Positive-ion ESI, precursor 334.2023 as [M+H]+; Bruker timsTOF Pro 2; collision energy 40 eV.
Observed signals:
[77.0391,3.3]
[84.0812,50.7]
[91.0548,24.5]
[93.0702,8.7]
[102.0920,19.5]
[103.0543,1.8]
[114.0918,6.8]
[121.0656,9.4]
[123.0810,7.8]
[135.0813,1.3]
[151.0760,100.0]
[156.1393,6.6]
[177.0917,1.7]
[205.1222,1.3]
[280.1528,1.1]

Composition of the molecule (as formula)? C19H27NO4. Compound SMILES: COc1cccc(OC)c1CC(=O)N1CCCC(OCC2CC2)C1. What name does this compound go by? 1-[3-(cyclopropylmethoxy)piperidin-1-yl]-2-(2,6-dimethoxyphenyl)ethan-1-one.
